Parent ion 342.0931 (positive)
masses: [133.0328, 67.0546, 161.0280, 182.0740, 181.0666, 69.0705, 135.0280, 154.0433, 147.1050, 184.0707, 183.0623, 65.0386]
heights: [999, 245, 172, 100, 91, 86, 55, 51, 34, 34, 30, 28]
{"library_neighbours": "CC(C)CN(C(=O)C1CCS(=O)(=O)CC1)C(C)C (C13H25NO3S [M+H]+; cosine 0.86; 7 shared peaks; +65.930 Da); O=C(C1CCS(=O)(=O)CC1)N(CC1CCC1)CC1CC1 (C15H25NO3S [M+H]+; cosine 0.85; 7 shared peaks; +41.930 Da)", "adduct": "[M+H]+", "candidate_formulas": "C14H14ClF2N5O (+1.0 ppm), C16H20ClNO3S (+1.7 ppm), C15H17FNO5P (+8.8 ppm); 84 CHNOPSFCl formulas within 10 ppm", "formula": "C16H20ClNO3S", "fragments": "182.0740 C10H13ClN+; 161.0280 C6H9O3S+; 154.0433 C8H9ClN+; 147.1050 C10H13N+; 133.0328 C5H9O2S+; 69.0705 C5H9+; 67.0546 C5H7+", "smiles": "S1(=O)(=O)CCC(C(=O)N2CCCc3cc(Cl)cc(C)c32)CC1", "instrument": "Bruker timsTOF Pro 2", "collision_energy": "40 eV", "ccs": "174.8"}
